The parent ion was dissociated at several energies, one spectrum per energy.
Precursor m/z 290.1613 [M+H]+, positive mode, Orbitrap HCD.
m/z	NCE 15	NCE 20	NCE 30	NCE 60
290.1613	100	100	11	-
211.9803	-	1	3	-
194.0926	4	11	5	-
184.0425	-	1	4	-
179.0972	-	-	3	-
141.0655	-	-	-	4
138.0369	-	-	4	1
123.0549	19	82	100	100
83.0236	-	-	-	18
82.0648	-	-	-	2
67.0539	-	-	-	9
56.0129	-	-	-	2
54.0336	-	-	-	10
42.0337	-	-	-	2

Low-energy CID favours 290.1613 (C14H20N5O2+), whereas high-energy CID favours 123.0549 (C6H7N2O+).
Major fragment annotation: 194.0926 C9H12N3O2+; 123.0549 C6H7N2O+; 83.0236 C3H3N2O+; 54.0336 C3H4N+
Formula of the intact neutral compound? C14H19N5O2
Best-matching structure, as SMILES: Cc1cc(C(=O)N2CCC(c3nc(C)no3)CC2)n(C)n1
